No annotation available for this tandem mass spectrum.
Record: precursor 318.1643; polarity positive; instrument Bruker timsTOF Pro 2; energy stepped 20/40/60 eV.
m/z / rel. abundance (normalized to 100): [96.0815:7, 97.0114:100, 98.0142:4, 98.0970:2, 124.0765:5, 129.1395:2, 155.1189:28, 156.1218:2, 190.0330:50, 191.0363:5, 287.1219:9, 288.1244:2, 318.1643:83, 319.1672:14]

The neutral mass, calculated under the [M+H]+ assumption, is 318.1643 - 1.0073 = 317.1570 Da.
Mass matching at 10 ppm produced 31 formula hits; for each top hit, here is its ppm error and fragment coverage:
C14H24FN3O2S -1.0 ppm, 68%
C17H23N3OS +2.6 ppm, 88%
C10H20FN9S +7.5 ppm, 76%
C14H27N3OS2 -8.0 ppm, 63%
Anyone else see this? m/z 155.1189 fits C8H15N2O+ from C17H23N3OS but nothing from C10H20FN9S.
Formula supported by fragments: C17H23N3OS, +2.6 ppm, RDBE 8.
Main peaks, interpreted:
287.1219 C16H19N2OS+, loss of methylamine (CH5N)
190.0330 C10H8NOS+, loss of C7H16N2
155.1189 C8H15N2O+, loss of C9H9NS
97.0114 C5H5S+, loss of C12H19N3O
96.0815 C6H10N+, loss of C11H14N2OS
Product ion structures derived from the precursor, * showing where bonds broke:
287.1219 *CC1CCCN(C(=O)c2cccn2Cc2cccs2)C1
190.0330 *C(=O)c1cccn1Cc1cccs1
155.1189 *C(=O)N1CCCC(CNC)C1
97.0114 *Cc1cccs1
Conclusion: methyl[(1-{1-[(thiophen-2-yl)methyl]-1H-pyrrole-2-carbonyl}piperidin-3-yl)methyl]amine, C17H23N3OS, CNCC1CCCN(C(=O)c2cccn2Cc2cccs2)C1.
